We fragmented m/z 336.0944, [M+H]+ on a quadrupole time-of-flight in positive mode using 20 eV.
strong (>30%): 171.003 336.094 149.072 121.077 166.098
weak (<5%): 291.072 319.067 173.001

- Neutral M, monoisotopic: 335.0859
- Possible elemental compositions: C19H11F2N3O (+0.3 ppm), C16H18ClN3OS (+3.6 ppm), C9H12F3N9S (-5.1 ppm); 82 CHNOPSFCl formulas within 10 ppm
- What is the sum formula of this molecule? C16H18ClN3OS
- Can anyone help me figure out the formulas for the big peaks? 171.003 C8H8ClS+, 149.072 C8H9N2O+, 121.077 C7H9N2+
- Putative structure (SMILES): Cc1nccc(CCC(=O)NC2CCCc3sc(Cl)cc32)n1
- Name: N-(2-chloro-4,5,6,7-tetrahydro-1-benzothiophen-4-yl)-3-(2-methylpyrimidin-4-yl)propanamide
